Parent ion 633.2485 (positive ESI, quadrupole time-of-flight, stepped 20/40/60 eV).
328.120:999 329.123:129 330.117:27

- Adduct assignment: [2M+Na]+
- Formula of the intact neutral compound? C16H20ClN3O
- Which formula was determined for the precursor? C32H40Cl2N6NaO2+
